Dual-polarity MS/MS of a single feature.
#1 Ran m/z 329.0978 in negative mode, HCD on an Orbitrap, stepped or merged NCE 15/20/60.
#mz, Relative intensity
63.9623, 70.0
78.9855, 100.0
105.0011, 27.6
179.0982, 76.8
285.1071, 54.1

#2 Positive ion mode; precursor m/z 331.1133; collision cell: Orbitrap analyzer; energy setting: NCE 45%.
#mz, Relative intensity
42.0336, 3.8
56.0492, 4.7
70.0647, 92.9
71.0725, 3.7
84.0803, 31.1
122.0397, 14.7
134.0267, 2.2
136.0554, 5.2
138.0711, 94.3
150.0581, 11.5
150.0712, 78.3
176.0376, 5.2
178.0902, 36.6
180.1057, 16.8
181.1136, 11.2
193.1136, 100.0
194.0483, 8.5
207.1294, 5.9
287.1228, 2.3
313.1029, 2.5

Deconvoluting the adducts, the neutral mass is 330.1051 from 329.0978 as [M-H]-, 330.1060 from 331.1133 as [M+H]+.
1. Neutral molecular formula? C14H19FN2O4S
2. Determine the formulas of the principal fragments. from the [M-H]- precursor, 285.1071 C13H18FN2O2S-; 179.0982 C10H12FN2-; 105.0011 C3H5O2S-; 78.9855 CH3O2S-; 63.9623 O2S-
3. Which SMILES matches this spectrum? O=C(O)CS(=O)(=O)CCN1CCN(c2ccc(F)cc2)CC1
